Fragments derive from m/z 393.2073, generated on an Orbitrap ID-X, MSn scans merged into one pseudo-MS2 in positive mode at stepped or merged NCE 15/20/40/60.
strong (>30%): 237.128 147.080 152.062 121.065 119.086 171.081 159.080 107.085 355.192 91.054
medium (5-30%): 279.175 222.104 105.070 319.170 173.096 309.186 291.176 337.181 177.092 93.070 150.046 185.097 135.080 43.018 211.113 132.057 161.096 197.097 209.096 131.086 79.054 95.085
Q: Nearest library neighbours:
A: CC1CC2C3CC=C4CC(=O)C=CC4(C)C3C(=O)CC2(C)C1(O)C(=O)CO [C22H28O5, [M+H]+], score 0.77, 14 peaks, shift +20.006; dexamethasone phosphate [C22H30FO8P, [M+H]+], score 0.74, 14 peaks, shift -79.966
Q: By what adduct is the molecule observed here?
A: [M+H]+
Q: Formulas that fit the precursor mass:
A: C22H29FO5 (+0.3 ppm), C18H28N6O2S (+1.5 ppm), C12H31Cl2FN8O (+4.7 ppm), C17H32N2O6S (+4.9 ppm); 40 CHNOPSFCl formulas within 5 ppm
Q: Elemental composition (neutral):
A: C22H29FO5
Q: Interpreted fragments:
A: 237.128 C17H17O+, 152.062 C12H8+, 147.080 C10H11O+, 121.065 C8H9O+, 119.086 C9H11+
Q: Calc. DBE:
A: 8
Q: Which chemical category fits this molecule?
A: Hydroxysteroids
Q: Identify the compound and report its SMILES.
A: C12(C)CC(O)C3(F)C(CCC4=CC(=O)C=CC43C)C1CC(C)C2(O)C(=O)CO
